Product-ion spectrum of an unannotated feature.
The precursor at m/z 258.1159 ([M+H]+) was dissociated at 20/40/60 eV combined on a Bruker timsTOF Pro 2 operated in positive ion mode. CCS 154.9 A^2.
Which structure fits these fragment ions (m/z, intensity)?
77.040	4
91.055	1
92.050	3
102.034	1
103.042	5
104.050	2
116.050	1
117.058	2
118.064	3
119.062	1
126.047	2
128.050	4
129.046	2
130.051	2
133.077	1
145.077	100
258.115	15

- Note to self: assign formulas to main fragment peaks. 145.077 C9H9N2+; 128.050 C9H6N+; 77.040 C6H5+
- To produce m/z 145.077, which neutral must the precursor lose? C4H4FN3
- Based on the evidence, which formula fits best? C13H12FN5
- Degree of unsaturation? 10
- 2D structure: Cn1c(CNc2ncc(F)cn2)nc2ccccc21
